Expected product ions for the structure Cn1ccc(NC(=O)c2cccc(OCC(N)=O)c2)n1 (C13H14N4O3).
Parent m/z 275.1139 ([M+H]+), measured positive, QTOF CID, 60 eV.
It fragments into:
peaks = [(75.024, 69), (77.039, 67), (93.034, 93), (103.042, 15), (104.050, 20), (105.034, 52), (108.056, 19), (121.029, 72), (124.051, 17), (128.050, 17), (129.046, 49), (143.061, 31), (156.057, 87), (170.071, 32), (171.080, 100), (200.082, 42)]
CCS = 159.8
